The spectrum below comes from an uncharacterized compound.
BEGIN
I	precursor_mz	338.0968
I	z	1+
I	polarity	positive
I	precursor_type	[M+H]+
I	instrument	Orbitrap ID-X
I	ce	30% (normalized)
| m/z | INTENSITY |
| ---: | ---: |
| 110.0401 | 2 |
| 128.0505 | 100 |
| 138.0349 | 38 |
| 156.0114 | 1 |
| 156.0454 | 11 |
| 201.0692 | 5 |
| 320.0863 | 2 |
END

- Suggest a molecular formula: C15H16FN3O3S
- Putative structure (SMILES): N(C(=O)Cc1ccc(F)cn1)c1cccc(S(=O)(=O)N(C)C)c1
